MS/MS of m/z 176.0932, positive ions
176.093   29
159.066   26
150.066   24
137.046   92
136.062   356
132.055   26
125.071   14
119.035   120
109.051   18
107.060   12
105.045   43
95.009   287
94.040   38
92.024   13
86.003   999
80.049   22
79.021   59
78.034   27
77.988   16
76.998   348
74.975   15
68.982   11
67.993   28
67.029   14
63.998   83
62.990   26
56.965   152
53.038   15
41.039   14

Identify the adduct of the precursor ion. [M+H]+
Neutral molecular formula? C8H9N5
What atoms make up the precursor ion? C8H10N5+
Formula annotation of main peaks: 136.062 C5H6N5+; 119.035 C5H3N4+
What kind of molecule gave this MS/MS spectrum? Imidazopyrimidines / Purines and purine derivatives
Identity: (Z)-9-Propenyladenine
Proposed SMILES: CC=Cn1cnc2c(N)ncnc21
MS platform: Orbitrap ID-X
Which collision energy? NCE 60
